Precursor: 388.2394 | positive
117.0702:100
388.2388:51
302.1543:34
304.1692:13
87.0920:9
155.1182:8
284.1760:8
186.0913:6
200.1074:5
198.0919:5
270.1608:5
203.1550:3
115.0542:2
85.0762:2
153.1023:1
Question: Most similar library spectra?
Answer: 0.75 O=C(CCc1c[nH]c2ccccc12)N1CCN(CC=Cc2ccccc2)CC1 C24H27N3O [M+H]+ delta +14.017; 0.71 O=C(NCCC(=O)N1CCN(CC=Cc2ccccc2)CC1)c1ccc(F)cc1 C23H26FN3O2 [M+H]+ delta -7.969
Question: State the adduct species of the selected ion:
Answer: [M+H]+
Question: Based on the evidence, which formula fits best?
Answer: C25H29N3O
Question: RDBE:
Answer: 13
Question: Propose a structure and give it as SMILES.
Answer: O=C(CCCc1c[nH]c2ccccc12)N1CCN(CC=Cc2ccccc2)CC1
Question: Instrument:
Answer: Bruker timsTOF Pro 2
Question: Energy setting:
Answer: 20 eV
Question: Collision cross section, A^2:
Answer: 197.2
